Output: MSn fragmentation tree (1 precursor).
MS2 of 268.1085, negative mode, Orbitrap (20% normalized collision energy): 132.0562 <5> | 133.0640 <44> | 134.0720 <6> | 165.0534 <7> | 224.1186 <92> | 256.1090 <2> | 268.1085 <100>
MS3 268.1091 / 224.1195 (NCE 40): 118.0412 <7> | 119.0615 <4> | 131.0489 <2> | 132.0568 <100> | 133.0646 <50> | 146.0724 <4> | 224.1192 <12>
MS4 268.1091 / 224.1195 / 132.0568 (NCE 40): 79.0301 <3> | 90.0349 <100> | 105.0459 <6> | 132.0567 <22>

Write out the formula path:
C15H14N3O2-, minus CO2 gives C14H14N3-, minus C7H8 gives C7H6N3-
1. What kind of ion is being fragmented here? [M-H]-
2. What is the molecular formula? C15H15N3O2
3. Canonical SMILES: O=C(O)c1cccc(CNc2ncnc3c2CCC3)c1
